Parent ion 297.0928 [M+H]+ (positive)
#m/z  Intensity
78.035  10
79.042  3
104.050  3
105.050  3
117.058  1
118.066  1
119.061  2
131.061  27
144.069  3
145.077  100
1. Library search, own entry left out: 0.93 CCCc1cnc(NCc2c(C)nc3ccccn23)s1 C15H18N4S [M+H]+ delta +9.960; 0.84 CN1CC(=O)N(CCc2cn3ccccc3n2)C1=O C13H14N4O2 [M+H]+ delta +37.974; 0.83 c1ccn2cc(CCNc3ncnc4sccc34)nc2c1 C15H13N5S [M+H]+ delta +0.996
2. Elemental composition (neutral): C14H12N6S
3. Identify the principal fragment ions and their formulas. 145.077 C9H9N2+, 131.061 C8H7N2+
4. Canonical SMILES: Cc1nc2ccccn2c1CSc1ncc(C#N)c(N)n1
5. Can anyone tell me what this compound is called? 4-amino-2-[({2-methylimidazo[1,2-a]pyridin-3-yl}methyl)sulfanyl]pyrimidine-5-carbonitrile
6. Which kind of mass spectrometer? Bruker timsTOF Pro 2
7. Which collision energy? 60 eV
